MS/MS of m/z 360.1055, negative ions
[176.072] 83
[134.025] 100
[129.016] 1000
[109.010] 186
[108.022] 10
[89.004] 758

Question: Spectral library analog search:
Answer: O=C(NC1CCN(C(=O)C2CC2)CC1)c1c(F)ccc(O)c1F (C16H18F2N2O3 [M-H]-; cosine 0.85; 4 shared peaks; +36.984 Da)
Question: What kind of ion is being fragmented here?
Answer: [M-H]-
Question: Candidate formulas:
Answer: C11H19ClF3N5O3 (-0.2 ppm), C19H17F2NO4 (+0.6 ppm), C13H19N3O9 (+1.8 ppm), C10H25ClN5O3PS (+6.5 ppm), C14H15F4N5O2 (-9.4 ppm); 89 CHNOPSFCl formulas within 10 ppm
Question: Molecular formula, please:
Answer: C19H17F2NO4
Question: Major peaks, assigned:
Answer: 129.016 C6H3F2O-; 109.010 C6H2FO-; 89.004 C6HO-
Question: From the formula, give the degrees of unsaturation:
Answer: 11
Question: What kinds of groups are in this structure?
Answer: amide; phenol; benzene ring; aryl fluoride
Question: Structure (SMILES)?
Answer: C1COc2cc(C(NC(=O)c3c(O)cc(F)cc3F)C3CC3)ccc2O1
Question: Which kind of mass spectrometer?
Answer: Bruker timsTOF Pro 2
Question: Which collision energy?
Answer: 60 eV
Question: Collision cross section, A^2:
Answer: 188.9
